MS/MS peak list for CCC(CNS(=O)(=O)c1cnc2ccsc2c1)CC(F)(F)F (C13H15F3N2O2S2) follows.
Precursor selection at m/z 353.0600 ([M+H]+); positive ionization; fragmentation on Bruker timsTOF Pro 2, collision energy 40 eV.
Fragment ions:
high [30-100%] at m/z 135.015 136.022 152.017 214.996.
mid [5-30%] at m/z 124.022 134.007 151.009 154.085 [C6H11F3N+] 199.984 [C7H6NO2S2+] 353.062 [C13H16F3N2O2S2+].
low [0-5%] at m/z 123.014.
